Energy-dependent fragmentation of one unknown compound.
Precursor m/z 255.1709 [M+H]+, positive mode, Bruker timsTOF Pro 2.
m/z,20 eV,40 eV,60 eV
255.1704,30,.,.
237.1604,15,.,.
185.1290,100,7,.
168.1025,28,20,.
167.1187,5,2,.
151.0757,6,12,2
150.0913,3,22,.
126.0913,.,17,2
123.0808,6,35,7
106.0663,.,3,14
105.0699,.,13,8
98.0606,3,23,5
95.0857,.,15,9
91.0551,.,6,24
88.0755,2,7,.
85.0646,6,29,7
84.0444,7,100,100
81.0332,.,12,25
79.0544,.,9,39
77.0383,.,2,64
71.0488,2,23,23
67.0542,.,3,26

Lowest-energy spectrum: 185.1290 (C9H17N2O2+) on top. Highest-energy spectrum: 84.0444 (C4H6NO+) on top.
FRAGMENTS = 237.1604 C13H21N2O2+, 185.1290 C9H17N2O2+, 168.1025 C9H14NO2+, 151.0757 C9H11O2+, 150.0913 C9H12NO+, 126.0913 C7H12NO+, 123.0808 C8H11O+, 106.0663 C7H8N+
FORMULA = C13H22N2O3
SMILES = CC(C)C(=O)NC1CCC(=O)NC1C1CCCO1
